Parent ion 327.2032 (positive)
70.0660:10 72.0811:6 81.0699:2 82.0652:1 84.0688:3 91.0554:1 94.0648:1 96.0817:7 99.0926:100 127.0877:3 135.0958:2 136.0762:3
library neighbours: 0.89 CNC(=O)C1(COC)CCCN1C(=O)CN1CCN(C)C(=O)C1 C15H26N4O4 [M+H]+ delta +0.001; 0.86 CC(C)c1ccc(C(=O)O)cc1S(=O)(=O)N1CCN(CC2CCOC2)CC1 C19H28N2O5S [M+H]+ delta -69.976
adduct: [M+H]+
candidate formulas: C15H26N4O4 (+1.6 ppm), C9H27N8O3P (+4.8 ppm), C17H33Cl2F (+4.9 ppm), C15H29ClF2N2O (+7.0 ppm); 25 CHNOPSFCl formulas within 10 ppm
formula: C15H26N4O4
smiles: CNC(=O)CC1(O)CCCN(C(=O)CN2CCN(C)C(=O)C2)C1
name: 2-{3-hydroxy-1-[2-(4-methyl-3-oxopiperazin-1-yl)acetyl]piperidin-3-yl}-N-methylacetamide
instrument: Bruker timsTOF Pro 2
collision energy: 60 eV
ccs: 175.9
